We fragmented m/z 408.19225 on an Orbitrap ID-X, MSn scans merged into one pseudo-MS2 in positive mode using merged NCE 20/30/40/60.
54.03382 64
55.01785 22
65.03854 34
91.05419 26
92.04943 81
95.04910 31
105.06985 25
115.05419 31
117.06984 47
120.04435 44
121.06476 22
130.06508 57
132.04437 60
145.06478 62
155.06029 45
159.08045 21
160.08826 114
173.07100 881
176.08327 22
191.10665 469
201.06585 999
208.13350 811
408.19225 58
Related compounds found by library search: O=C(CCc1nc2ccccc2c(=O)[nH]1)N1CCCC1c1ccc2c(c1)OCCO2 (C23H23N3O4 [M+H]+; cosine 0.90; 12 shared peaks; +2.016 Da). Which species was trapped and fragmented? [M+H]+. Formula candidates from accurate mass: C23H25N3O4 (+1.1 ppm), C19H32F2NO2PS (-2.4 ppm), C14H31ClFN3O7 (+3.7 ppm), C14H32Cl2FN5O3 (-4.1 ppm); 53 CHNOPSFCl formulas within 5 ppm. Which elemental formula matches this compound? C23H25N3O4. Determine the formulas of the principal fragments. 208.13350 C12H18NO2+; 201.06585 C11H9N2O2+; 191.10665 C12H15O2+; 173.07100 C10H9N2O+; 160.08826 C11H12O+; 145.06478 C10H9O+; 92.04943 C6H6N+; 54.03382 C3H4N+. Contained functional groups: amide, methoxy, benzene ring, pyrrolidine, pyrimidine. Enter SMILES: COc1ccc(C2CCCN2C(=O)CCc2nc(=O)c3ccccc3[nH]2)cc1OC.
